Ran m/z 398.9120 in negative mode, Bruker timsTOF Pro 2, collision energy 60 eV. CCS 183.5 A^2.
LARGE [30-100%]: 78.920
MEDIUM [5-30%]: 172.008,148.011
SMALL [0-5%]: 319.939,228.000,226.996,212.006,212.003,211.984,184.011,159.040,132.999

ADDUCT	[M-H]-
DIAGNOSTIC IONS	78.920 = bromide
FORMULA	C13H9BrN2O4S2
NAME	5-bromo-N-(6-methanesulfonyl-1,3-benzothiazol-2-yl)furan-2-carboxamide
SMILES	CS(=O)(=O)c1ccc2nc(NC(=O)c3ccc(Br)o3)sc2c1
